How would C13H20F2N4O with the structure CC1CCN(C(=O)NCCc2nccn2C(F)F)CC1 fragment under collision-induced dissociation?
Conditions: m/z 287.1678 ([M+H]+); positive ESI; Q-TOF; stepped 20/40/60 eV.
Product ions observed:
mz_array: [188.064, 95.061, 100.112, 145.058, 132.050, 287.168, 138.066, 81.045, 126.092]
intensity_array: [100.0, 35.6, 33.9, 23.3, 7.7, 5.6, 3.4, 3.0, 2.3]
